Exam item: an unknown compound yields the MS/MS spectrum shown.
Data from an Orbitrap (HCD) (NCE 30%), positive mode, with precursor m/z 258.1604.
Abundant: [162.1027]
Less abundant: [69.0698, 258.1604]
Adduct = [M+H]+
Formula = C15H19N3O
Smiles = C1C2CCN1c1cnccc1N2C(=O)C(C)C1CC1
